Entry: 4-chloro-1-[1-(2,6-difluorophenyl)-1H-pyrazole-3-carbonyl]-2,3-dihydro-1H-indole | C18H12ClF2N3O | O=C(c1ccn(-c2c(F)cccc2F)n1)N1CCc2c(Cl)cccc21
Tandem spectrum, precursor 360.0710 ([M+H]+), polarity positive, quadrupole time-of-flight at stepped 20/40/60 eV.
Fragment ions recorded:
BEGIN PEAKS
peak 113.0201 7
peak 139.0232 9
peak 152.0311 8
peak 179.0421 13
peak 207.0373 100
peak 360.0723 9
END PEAKS
CCS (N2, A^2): 178.8
